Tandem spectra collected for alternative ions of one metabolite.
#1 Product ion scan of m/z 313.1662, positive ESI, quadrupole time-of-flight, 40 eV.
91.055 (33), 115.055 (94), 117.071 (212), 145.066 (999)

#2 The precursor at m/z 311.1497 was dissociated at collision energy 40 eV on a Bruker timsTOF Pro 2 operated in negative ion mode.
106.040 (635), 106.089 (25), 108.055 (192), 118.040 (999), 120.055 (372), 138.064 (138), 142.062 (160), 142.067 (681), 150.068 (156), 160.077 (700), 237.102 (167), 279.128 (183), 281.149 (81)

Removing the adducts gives 312.1589 from 313.1662 as [M+H]+; 312.1570 from 311.1497 as [M-H]-.
Formula	C17H20N4O2
Fragments	from the [M-H]- precursor, 160.077 C10H10NO-, 142.067 C10H8N-, 120.055 C6H6N3-, 118.040 C6H4N3-, 106.040 C5H4N3-
Smiles	COC1CC(c2ncn[nH]2)N(C(=O)c2ccc3c(c2)CCC3)C1
